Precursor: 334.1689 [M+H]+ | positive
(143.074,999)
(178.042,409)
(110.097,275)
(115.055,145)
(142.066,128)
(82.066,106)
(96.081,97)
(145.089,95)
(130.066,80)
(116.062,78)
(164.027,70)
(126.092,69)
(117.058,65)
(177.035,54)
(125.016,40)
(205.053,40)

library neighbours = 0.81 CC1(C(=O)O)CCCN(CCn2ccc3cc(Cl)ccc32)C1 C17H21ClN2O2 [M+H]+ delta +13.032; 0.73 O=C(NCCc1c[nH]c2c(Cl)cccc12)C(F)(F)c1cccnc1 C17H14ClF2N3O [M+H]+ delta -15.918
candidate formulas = C18H24ClN3O (+2.5 ppm), C16H20FN5O2 (+4.6 ppm), C11H21ClFN9 (+7.1 ppm); 36 CHNOPSFCl formulas within 10 ppm
formula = C18H24ClN3O
fragments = 178.042 C10H9ClN+; 143.074 C10H9N+; 142.066 C10H8N+; 115.055 C9H7+; 110.097 C7H12N+
groups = amide; tertiary amine; benzene ring; indole; piperidine; aryl chloride
smiles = CCNC(=O)C1CCCN(CCn2ccc3cc(Cl)ccc32)C1
instrument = Bruker timsTOF Pro 2
collision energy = 60 eV
ccs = 177.4
